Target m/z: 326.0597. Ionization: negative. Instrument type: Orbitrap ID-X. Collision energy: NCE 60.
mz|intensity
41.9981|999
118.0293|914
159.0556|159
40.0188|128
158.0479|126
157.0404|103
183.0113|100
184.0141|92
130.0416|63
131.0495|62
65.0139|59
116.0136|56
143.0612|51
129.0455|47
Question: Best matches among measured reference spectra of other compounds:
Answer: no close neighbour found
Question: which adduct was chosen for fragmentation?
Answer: [M-H]-
Question: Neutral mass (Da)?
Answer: 327.0678
Question: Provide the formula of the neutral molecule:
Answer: C16H13N3O3S
Question: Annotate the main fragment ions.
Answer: 159.0556 C9H7N2O-, 41.9981 CNO-, 40.0188 C2H2N-
Question: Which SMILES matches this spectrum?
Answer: O=C(NCc1ccsc1)c1cc(-c2ccc3c(c2)OCO3)n[nH]1
